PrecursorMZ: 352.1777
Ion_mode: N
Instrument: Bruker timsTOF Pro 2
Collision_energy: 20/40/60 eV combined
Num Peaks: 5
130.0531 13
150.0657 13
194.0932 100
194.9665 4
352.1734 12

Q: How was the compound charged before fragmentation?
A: [M-H]-
Q: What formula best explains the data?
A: C19H23N5O2
Q: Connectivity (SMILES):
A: CC1Cc2c(C(=O)NCCc3nc4ccccc4n3C)n[nH]c2C(C)O1
